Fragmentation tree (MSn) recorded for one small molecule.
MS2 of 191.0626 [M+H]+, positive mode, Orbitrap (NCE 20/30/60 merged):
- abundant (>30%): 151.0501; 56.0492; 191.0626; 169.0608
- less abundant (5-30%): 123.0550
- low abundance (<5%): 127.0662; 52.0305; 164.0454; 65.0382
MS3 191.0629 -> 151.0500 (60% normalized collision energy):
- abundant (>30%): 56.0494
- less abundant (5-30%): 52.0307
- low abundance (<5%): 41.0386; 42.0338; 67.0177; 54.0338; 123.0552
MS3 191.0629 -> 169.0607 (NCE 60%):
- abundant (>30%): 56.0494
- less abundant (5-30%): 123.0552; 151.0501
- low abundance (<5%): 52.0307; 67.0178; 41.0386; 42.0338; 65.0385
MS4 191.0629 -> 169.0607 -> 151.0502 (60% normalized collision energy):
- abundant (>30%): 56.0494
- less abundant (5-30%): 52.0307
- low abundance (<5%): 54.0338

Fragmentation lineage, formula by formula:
C7H9F2N2O2+ -(F2H2)-> C7H7N2O2+
FORMULA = C7H8F2N2O2
SMILES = OC(=O)c1c(C(F)F)nn(C)c1C
